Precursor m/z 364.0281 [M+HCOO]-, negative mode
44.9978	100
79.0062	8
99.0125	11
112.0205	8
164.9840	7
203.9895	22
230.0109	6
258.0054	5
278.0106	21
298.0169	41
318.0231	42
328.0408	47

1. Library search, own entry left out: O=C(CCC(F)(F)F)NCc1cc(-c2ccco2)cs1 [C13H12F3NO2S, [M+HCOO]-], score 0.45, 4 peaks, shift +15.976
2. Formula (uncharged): C13H12F3NOS2
3. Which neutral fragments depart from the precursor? CH2O2 (formic acid from the adduct) to 318.0231
4. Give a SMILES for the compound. O=C(CCC(F)(F)F)NCc1cc(-c2ccsc2)cs1
5. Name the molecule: N-({[3,3'-bithiophene]-5-yl}methyl)-4,4,4-trifluorobutanamide
6. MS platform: Orbitrap ID-X
7. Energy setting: merged NCE 15/20/60
